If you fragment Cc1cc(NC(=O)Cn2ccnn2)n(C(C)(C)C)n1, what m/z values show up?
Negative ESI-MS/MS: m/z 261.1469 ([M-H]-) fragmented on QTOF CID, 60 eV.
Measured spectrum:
#m/z	интенсивность
65.014	0.025
68.025	0.055
81.046	0.064
96.056	0.707
106.041	0.051
120.045	0.033
122.036	1.000
